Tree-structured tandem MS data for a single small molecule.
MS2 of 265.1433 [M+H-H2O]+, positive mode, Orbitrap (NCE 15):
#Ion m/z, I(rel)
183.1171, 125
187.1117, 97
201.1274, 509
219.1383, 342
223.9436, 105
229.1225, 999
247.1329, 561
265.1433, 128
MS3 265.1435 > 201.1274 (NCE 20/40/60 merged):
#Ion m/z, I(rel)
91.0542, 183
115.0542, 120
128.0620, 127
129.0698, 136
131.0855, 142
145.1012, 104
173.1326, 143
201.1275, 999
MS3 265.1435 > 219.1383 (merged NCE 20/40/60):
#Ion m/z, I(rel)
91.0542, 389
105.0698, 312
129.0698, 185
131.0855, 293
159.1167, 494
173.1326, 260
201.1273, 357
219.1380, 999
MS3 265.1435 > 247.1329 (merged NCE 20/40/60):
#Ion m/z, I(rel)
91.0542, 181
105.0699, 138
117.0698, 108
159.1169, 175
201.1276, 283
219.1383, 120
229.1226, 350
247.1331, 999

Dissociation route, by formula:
C15H21O4+ -(CH4O3)-> C14H17O+
C15H21O4+ -(CH2O2)-> C14H19O2+
C15H21O4+ -(H2O)-> C15H19O3+
{"formula": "C15H22O5", "smiles": "OC1(C)C(CCC(=O)O)C(C)CCC2C(=C)C(=O)OC21"}
